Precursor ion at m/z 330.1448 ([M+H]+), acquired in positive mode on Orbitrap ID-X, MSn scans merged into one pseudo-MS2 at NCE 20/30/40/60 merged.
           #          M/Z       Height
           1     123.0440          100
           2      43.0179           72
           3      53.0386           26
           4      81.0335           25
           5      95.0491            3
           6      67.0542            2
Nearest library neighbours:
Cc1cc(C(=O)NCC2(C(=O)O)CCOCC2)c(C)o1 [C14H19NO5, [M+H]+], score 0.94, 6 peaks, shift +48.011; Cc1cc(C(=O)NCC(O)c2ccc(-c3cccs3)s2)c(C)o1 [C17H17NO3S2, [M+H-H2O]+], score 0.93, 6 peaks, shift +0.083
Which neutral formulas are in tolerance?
C17H19N3O4 (-0.1 ppm), C11H20N7O3P (+3.0 ppm), C18H15N7 (-4.2 ppm); 23 CHNOPSFCl formulas within 5 ppm
Top-ranked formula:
C17H19N3O4
Deduce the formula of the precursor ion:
C17H20N3O4+
RDBE:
10
Give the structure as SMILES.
Cc1cc(C(=O)N2CCN(C(=O)c3ncccc3O)CC2)c(C)o1
What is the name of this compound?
2-[4-(2,5-dimethylfuran-3-carbonyl)piperazine-1-carbonyl]pyridin-3-ol
